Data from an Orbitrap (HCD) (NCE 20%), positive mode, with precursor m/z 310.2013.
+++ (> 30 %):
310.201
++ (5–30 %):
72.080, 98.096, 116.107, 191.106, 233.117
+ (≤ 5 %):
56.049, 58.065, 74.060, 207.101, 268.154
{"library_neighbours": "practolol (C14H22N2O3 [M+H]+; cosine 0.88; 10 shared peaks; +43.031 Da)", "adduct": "[M+H]+", "formula": "C17H27NO4", "fragments": "233.117 C14H17O3+; 191.106 C12H15O2+; 116.107 C6H14NO+; 98.096 C6H12N+; 72.080 C4H10N+", "smiles": "CC(=O)Oc1c(C)cc(OCC(O)CNC(C)C)c(C)c1C", "name": "Metipranolol"}
